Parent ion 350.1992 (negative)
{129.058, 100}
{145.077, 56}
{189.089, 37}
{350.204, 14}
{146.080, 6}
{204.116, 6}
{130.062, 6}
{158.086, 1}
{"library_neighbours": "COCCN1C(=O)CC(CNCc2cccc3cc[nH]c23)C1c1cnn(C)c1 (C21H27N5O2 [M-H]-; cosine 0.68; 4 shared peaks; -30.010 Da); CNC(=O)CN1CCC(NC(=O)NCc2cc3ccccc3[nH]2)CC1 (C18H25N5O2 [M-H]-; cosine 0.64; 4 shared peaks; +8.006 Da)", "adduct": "[M-H]-", "neutral_mass": "351.2059", "formula": "C20H25N5O", "smiles": "Cc1nn(C)c(C)c1C1C(NCc2cccc3[nH]ccc23)CC(=O)N1C", "instrument": "Bruker timsTOF Pro 2", "collision_energy": "40 eV", "ccs": "179.6"}
